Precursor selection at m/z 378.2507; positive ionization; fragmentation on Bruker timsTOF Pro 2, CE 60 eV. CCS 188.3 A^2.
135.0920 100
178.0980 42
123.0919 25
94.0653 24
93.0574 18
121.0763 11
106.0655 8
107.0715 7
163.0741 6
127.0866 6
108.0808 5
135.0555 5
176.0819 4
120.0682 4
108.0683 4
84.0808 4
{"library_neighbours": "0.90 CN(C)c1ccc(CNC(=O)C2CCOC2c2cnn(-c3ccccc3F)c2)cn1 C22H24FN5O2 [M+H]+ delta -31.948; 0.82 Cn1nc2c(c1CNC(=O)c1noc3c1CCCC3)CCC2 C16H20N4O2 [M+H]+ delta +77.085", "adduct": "[M+H]+", "neutral_mass": "377.2427", "candidate_formulas": "C19H31N5O3 (+1.9 ppm), C17H36N3O4P (-2.4 ppm), C13H32N9O2P (+4.7 ppm), C16H35N5O3S (-7.0 ppm); 20 CHNOPSFCl formulas within 10 ppm", "formula": "C19H31N5O3", "precursor_ion": "C19H32N5O3+", "smiles": "CN(C)c1ccc(CNC(=O)N2CCCC(NC(=O)OC(C)(C)C)C2)cn1"}
